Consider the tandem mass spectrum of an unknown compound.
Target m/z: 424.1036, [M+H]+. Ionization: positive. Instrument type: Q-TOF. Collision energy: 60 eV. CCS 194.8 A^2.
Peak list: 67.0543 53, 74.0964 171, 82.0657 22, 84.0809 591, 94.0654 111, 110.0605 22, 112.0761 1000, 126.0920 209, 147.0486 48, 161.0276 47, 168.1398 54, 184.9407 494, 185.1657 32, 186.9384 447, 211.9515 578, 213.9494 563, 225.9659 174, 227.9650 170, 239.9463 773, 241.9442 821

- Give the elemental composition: C19H23BrFN3O2
- Suggested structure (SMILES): CC(C)N(C)C(=O)C1CCN(C(=O)c2cc3c(F)cc(Br)cc3[nH]2)CC1
